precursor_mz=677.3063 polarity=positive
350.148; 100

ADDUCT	[2M+Na]+
FORMULA	C18H21N3O3
FRAGMENTS	350.148 C18H21N3NaO3+
INSTRUMENT	Bruker timsTOF Pro 2
COLLISION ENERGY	20/40/60 eV combined
CCS	257.5
